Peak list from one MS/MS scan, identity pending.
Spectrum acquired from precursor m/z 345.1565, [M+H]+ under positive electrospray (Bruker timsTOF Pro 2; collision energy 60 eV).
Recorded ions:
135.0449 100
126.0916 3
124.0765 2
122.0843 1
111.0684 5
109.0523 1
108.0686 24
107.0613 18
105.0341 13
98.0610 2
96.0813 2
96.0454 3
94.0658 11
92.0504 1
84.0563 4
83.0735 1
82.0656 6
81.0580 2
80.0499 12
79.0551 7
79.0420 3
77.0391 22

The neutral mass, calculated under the [M+H]+ assumption, is 345.1565 - 1.0073 = 344.1492 Da.
Against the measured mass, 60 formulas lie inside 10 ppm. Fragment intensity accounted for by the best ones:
C10H20N10O2S +0.2 ppm, 100%
C14H21FN4O5 -1.1 ppm, 100%
C17H20N4O4 +2.2 ppm, 100%
C15H25N2O5P -2.6 ppm, 100%
Result: C17H20N4O4 (+2.2 ppm, RDBE 10). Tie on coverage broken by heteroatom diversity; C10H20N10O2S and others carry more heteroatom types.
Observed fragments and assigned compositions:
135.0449 C8H7O2+, loss of C9H14N4O2; methylenedioxybenzyl or methoxybenzoyl
108.0686 C6H8N2+, loss of C11H13N2O4
107.0613 C6H7N2+, loss of C11H14N2O4
105.0341 C7H5O+, loss of C10H16N4O3
77.0391 C6H5+, loss of C11H16N4O4; phenyl
Each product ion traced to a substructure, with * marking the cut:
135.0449 *Cc1ccc2c(c1)OCO2
Structure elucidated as COC1CN(C(=O)Cc2ccc3c(c2)OCO3)CC1c1cn(C)nn1; its formula is C17H20N4O4.
